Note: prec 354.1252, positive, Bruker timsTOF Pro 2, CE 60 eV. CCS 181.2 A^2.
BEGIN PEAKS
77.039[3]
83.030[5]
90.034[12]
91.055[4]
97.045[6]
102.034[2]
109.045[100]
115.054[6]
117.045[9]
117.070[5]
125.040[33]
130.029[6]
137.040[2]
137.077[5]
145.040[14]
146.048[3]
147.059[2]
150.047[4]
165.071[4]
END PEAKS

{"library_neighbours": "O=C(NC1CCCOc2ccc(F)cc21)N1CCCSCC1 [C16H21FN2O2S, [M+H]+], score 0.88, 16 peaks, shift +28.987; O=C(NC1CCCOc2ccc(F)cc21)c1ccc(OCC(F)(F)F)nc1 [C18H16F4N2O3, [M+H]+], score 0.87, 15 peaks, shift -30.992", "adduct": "[M+H]+", "formula": "C19H16FN3O3", "rdbe": "13", "smiles": "O=C(NC1CCCOc2ccc(F)cc21)c1n[nH]c(=O)c2ccccc12", "name": "N-(7-fluoro-2,3,4,5-tetrahydro-1-benzoxepin-5-yl)-4-oxo-3,4-dihydrophthalazine-1-carboxamide"}
